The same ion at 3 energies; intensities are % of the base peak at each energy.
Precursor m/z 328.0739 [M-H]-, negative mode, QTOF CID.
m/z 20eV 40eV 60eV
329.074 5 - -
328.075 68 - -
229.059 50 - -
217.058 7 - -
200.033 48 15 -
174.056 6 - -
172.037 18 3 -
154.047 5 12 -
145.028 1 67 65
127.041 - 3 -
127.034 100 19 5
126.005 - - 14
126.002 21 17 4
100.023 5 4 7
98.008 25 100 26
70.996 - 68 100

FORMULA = C14H14F3N3OS
SMILES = Cc1ncsc1CNC(=O)NCc1cccc(C(F)(F)F)c1
